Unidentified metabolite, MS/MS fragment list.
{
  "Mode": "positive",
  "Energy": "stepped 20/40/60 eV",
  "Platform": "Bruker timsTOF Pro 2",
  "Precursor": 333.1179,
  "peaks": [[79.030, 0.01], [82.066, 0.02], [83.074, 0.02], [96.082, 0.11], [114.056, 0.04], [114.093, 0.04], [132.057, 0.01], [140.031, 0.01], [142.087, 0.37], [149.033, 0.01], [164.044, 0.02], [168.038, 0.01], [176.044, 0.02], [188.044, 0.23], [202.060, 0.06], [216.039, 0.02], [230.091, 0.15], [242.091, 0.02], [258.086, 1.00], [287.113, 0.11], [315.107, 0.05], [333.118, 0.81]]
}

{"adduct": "[M+H]+", "neutral_mass": "332.1096", "precursor_ion": "C13H16F3N4O3+", "fragments": "315.107 C13H14F3N4O2+, 287.113 C12H14F3N4O+, 230.091 C10H11F3N3+, 202.060 C8H7F3N3+, 142.087 C7H12NO2+, 114.093 C6H12NO+, 114.056 C5H8NO2+, 96.082 C6H10N+", "neutral_losses": "H2O (water) to 315.107, CH2O2 (formic acid (or H2O + CO)) to 287.113", "formula": "C13H15F3N4O3", "rdbe": "7", "groups": "carboxylic acid, lactam, aniline nitrogen, trifluoromethyl", "smiles": "O=C(O)CN1CCCCC(Nc2ccc(C(F)(F)F)nn2)C1=O"}
